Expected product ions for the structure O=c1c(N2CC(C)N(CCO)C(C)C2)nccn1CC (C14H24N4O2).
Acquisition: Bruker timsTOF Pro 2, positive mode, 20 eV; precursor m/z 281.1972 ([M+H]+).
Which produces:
102.092   8,
152.082   3,
180.114   100,
220.144   6,
223.157   6,
224.140   7,
281.197   69
Ion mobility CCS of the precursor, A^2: 168.7
